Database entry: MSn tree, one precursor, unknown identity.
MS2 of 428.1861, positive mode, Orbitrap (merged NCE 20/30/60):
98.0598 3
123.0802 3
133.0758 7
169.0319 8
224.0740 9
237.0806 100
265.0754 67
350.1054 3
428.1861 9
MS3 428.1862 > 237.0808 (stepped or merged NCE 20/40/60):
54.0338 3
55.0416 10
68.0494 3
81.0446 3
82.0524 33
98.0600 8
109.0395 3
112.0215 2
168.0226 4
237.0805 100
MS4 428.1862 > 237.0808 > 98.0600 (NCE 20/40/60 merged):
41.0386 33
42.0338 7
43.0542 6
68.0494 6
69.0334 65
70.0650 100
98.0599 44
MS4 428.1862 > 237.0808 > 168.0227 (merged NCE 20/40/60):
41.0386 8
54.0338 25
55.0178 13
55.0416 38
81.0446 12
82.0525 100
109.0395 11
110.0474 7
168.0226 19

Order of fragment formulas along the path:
C20H26N7O2S+ -(C10H13N3O)-> C10H13N4OS+ -(C5H5N3S)-> C5H8NO+
C20H26N7O2S+ -(C10H13N3O)-> C10H13N4OS+ -(C4H7N)-> C6H6N3OS+
Adduct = [M+H]+
Formula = C20H25N7O2S
Smiles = O=C(C1CCCN1c1nnc(N2CCCC2=O)s1)N1CCN(c2ccccn2)CC1
